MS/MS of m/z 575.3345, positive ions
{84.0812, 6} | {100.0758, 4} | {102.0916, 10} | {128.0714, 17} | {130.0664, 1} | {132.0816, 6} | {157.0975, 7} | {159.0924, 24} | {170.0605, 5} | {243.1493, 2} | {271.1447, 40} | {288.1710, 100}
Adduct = [2M+H]+
Formula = C16H21N3O2
Fragments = 288.1710 C16H22N3O2+; 271.1447 C16H19N2O2+; 159.0924 C10H11N2+; 128.0714 C6H10NO2+; 102.0916 C5H12NO+
Diagnostic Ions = 159.0924 = tryptophan immonium; 84.0812 = tetrahydropyridinium (piperidine type)
Smiles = NC(Cc1c[nH]c2ccccc12)C(=O)N1CCCC(O)C1
Name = (2R)-2-amino-1-(3-hydroxypiperidin-1-yl)-3-(1H-indol-3-yl)propan-1-one
Instrument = Bruker timsTOF Pro 2
Collision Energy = stepped 20/40/60 eV
Ccs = 228.8
